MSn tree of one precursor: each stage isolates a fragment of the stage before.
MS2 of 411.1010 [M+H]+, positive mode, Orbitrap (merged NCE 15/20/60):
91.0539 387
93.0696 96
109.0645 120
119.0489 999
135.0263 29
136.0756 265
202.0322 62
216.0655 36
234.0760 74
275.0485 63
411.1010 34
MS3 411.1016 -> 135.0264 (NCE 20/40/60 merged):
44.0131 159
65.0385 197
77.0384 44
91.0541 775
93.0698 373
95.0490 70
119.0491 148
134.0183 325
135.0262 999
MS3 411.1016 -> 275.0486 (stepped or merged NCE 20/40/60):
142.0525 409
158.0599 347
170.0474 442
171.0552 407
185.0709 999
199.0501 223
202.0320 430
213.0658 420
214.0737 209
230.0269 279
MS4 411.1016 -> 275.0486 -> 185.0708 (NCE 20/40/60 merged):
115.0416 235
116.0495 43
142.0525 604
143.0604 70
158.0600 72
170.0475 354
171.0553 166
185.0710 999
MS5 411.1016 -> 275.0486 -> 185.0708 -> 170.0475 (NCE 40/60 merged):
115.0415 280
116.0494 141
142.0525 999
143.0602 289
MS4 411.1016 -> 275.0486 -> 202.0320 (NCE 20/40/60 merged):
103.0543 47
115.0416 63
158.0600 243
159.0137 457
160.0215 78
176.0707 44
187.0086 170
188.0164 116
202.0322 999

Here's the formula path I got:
C21H19N2O5S+ -(C8H8O2)-> C13H11N2O3S+ -(C2H3NO2)-> C11H8NOS+
Predicted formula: C21H18N2O5S. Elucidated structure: COc1ccc(-c2ccc(C(=O)O)o2)c(NC(=S)NC(=O)c2ccccc2C)c1.
